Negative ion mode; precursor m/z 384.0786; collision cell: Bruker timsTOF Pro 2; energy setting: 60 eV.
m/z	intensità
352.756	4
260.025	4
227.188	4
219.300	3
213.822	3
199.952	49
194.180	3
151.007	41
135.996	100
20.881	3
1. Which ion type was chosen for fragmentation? [M-H]-
2. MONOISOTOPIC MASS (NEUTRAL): 385.0863
3. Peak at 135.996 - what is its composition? C7H3ClN-
4. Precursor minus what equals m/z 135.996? C9H16N2O4S
5. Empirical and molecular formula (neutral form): C16H20ClN3O4S
6. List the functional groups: carboxylic acid, tertiary amine, nitrile, sulfonamide, benzene ring, piperidine, aryl chloride
7. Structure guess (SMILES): CCN(CC(=O)O)C1CCN(S(=O)(=O)c2ccc(Cl)cc2C#N)CC1
8. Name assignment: 2-{[1-(4-chloro-2-cyanobenzenesulfonyl)piperidin-4-yl](ethyl)amino}acetic acid
